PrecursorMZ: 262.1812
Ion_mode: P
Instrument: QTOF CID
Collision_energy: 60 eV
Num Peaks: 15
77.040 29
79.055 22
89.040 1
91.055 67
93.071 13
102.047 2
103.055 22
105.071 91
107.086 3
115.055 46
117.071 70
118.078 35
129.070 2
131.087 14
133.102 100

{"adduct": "[M+H]+", "formula": "C16H23NO2", "smiles": "Cc1cc(C)c(CN2CCCC(C(=O)O)C2)c(C)c1"}
